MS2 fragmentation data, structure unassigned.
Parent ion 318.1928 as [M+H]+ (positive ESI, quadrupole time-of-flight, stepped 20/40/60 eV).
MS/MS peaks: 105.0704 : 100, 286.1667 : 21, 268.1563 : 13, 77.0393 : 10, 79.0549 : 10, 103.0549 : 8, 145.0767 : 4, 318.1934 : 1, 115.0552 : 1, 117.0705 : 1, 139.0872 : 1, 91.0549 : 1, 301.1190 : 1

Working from [M+H]+: M = 318.1928 - 1.0073 = 317.1855 Da.
Formula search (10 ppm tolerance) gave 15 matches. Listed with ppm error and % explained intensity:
C16H23N5O2 +1.1 ppm, 92%
C14H22F3N5 +8.8 ppm, 76%
C16H28FNO2S +9.6 ppm, 83%
Selected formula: C16H23N5O2 (error +1.1 ppm, RDBE 8).
Here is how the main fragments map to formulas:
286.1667 C15H20N5O+, loss of methanol (CH4O)
268.1563 C15H18N5+, loss of CH6O2
105.0704 C8H9+, loss of C8H15N5O2
103.0549 C8H7+, loss of C8H17N5O2
79.0549 C6H7+, loss of C10H17N5O2
77.0393 C6H5+, loss of C10H19N5O2; phenyl
Everything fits (4-methoxy-1-{1-[(3-methylphenyl)methyl]-1H-1,2,3,4-tetrazol-5-yl}piperidin-4-yl)methanol, C16H23N5O2, SMILES COC1(CO)CCN(c2nnnn2Cc2cccc(C)c2)CC1.
